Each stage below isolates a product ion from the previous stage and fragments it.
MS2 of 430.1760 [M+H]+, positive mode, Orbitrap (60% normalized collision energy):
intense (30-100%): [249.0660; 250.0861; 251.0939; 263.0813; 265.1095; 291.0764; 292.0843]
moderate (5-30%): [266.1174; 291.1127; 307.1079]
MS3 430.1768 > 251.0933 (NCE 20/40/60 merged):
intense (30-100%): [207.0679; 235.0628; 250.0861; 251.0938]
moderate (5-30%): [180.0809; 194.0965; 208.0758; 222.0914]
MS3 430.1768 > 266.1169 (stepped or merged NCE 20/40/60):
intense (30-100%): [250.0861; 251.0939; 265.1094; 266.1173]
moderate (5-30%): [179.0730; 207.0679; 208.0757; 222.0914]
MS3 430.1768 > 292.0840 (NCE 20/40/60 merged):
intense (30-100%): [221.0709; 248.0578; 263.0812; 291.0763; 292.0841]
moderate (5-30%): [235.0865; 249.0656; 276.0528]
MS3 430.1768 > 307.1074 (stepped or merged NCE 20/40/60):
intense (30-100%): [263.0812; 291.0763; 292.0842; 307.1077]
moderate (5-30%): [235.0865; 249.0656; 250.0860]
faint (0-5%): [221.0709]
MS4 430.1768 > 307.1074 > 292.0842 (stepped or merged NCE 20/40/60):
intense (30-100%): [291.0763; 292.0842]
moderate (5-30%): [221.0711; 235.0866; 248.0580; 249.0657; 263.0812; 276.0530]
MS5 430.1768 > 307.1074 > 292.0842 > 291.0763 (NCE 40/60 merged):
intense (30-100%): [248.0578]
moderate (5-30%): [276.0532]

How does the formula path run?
C25H24N3O4+ -(C9H11N2O2)-> C16H13NO2+
C25H24N3O4+ -(C8H8N2O2)-> C17H16NO2+
C25H24N3O4+ -(C8H12NO)-> C17H12N2O3+
C25H24N3O4+ -(C7H9NO)-> C18H15N2O3+ -(CH3)-> C17H12N2O3+ -(H)-> C17H11N2O3+
formula: C25H23N3O4
smiles: COc1ccc(-c2cc(C(=O)NN=C(C)c3ccc(C)o3)c3ccccc3n2)c(OC)c1
